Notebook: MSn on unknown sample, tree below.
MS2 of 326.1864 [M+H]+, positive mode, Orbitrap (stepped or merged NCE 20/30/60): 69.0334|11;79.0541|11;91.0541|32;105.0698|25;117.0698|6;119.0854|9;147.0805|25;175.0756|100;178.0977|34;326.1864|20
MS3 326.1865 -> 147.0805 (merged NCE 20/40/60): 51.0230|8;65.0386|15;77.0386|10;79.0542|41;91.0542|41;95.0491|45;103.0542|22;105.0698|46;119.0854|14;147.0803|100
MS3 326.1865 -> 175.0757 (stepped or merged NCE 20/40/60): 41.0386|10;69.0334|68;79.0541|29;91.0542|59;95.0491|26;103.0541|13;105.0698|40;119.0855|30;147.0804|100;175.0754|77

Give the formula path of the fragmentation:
C19H24N3O2+ -(C9H13N3O)-> C10H11O+
C19H24N3O2+ -(C8H13N3)-> C11H11O2+
What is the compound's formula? C19H23N3O2
Structure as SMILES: O=C(c1cc(C2CC2)oc1C1CC1)N1CCCC(c2ccn[nH]2)C1
